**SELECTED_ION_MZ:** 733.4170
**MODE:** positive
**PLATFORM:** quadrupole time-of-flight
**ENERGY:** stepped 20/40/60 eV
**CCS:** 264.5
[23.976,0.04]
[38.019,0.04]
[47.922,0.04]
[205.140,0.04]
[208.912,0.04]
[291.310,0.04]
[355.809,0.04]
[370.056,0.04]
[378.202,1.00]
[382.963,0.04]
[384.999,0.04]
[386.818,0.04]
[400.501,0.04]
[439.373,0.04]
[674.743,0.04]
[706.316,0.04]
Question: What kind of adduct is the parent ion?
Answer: [2M+Na]+
Question: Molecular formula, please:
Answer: C18H25N7O
Question: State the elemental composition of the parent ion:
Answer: C36H50N14NaO2+
Question: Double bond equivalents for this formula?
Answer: 10
Question: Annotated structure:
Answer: Cc1c(C2CNCC2C(=O)N2CCN(c3cnccn3)CC2)cnn1C
